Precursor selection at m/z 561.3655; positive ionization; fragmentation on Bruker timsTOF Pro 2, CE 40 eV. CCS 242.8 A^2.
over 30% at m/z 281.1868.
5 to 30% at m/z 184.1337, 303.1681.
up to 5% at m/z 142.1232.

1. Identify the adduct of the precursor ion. [2M+H]+
2. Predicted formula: C15H24N2O3
3. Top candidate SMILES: CC1CN(C(=O)CC2CCCC(=O)N2)CC2(CCC2)O1
